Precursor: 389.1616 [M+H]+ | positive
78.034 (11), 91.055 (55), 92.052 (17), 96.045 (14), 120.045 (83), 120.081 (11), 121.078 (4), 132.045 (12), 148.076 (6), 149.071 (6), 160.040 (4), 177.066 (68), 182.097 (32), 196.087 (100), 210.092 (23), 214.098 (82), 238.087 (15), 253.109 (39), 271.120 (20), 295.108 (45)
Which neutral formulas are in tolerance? C22H20N4O3 (+2.0 ppm), C15H29FO8S (-6.2 ppm), C12H21ClF4N8 (+7.6 ppm); 117 CHNOPSFCl formulas within 10 ppm. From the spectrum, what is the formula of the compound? C22H20N4O3. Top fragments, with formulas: 214.098 C12H12N3O+; 196.087 C12H10N3+; 177.066 C9H9N2O2+; 120.045 C7H6NO+; 91.055 C7H7+. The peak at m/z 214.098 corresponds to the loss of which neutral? C10H9NO2. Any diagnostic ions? 91.055 = benzyl/tropylium. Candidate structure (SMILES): O=C(Cc1ccccc1)NCC(=O)Nc1cccc(C(=O)Nc2ccccn2)c1. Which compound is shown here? 3-[2-(2-phenylacetamido)acetamido]-N-(pyridin-2-yl)benzamide. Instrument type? Bruker timsTOF Pro 2. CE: 40 eV. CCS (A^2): 190.0.
